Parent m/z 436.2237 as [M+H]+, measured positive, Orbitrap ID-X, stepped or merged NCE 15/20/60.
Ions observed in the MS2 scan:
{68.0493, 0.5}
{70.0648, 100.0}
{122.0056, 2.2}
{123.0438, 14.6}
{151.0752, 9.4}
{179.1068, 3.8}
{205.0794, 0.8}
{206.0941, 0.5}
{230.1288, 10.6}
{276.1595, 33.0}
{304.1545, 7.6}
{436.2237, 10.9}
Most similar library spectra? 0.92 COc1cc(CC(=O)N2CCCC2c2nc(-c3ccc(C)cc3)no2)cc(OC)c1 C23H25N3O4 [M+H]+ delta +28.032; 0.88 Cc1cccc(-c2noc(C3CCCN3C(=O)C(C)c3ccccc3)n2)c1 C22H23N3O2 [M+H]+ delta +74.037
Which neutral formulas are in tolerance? C25H29N3O4 (+1.4 ppm), C15H30FN9O3S (-2.8 ppm), C17H33N5O6S (+2.9 ppm), C15H36ClFN5O4P (-3.0 ppm), C20H30ClN7O2 (+3.4 ppm); 58 CHNOPSFCl formulas within 5 ppm
What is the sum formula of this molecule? C25H29N3O4
Determine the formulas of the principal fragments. 276.1595 C16H22NO3+, 230.1288 C13H16N3O+, 70.0648 C4H8N+
Any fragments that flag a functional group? 70.0648 = pyrrolinium (proline/pyrrolidine immonium)
Which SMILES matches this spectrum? CCOc1ccc(CC(=O)N2CCCC2c2nc(-c3ccccc3C)no2)cc1OCC
Which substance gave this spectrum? 2-(3,4-DIETHOXYPHENYL)-1-{2-[3-(2-METHYLPHENYL)-1,2,4-OXADIAZOL-5-YL]PYRROLIDIN-1-YL}ETHAN-1-ONE
